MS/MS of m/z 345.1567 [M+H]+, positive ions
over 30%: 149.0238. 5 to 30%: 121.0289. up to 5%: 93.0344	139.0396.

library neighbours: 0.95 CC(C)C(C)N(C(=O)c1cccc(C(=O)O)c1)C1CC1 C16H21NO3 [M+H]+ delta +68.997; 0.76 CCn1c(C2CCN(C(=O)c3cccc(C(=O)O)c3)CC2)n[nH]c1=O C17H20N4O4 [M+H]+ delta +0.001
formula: C17H20N4O4
fragments: 149.0238 C8H5O3+, 121.0289 C7H5O2+
rdbe: 10
smiles: c1cc(C(=O)N2CCC(c3n[nH]c(=O)n3CC)CC2)ccc1C(=O)O
instrument: Bruker timsTOF Pro 2
collision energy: 40 eV
ccs: 189.2
